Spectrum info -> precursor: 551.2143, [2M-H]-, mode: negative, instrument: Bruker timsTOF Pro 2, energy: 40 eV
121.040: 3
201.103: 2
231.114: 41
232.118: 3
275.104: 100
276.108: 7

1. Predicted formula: C14H16N2O4
2. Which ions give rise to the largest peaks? 275.104 C14H15N2O4-, 231.114 C13H15N2O2-
3. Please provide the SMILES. O=C(c1cccnc1)N1CC2COCCC2(C(=O)O)C1
